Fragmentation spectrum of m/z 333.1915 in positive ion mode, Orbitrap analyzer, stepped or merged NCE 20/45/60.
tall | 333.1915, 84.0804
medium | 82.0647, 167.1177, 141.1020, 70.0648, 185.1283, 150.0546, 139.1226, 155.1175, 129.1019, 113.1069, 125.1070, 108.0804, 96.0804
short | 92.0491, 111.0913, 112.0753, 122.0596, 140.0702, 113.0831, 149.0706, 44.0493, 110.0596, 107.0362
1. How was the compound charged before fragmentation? [M+H]+
2. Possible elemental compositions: C11H25N8O2P (+1.2 ppm), C17H24N4O3 (-1.9 ppm), C12H24F4N4O2 (+2.1 ppm), C10H24N10OS (-3.9 ppm); 14 CHNOPSFCl formulas within 5 ppm
3. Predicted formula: C17H24N4O3
4. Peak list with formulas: 167.1177 C9H15N2O+; 141.1020 C7H13N2O+; 84.0804 C5H10N+; 82.0647 C5H8N+; 70.0648 C4H8N+
5. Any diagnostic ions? 84.0804 = tetrahydropyridinium (piperidine type)
6. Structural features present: amide; lactam; methoxy; tertiary amine; pyridine
7. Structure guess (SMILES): C1C(NC(=O)c2cncc(OC)c2C)CN1C1CCCN(C)C1=O
